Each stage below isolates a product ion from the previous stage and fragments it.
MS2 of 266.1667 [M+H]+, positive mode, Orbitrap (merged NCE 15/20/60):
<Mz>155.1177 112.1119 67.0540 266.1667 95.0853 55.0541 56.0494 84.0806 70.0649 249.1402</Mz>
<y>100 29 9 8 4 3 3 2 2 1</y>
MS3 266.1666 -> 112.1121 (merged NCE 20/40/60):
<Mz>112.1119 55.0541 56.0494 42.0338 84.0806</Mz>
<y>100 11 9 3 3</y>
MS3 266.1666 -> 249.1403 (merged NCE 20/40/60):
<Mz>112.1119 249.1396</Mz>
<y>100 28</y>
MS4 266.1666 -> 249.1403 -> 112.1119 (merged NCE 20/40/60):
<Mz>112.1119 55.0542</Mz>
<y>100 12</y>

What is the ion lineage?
C14H21FN3O+ -(C7H7FN2O)-> C7H14N+
C14H21FN3O+ -(H3N)-> C14H18FN2O+ -(C7H4FNO)-> C7H14N+
Q: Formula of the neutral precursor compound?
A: C14H20FN3O
Q: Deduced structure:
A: NCCC1CCN(C(=O)Nc2cccc(F)c2)CC1
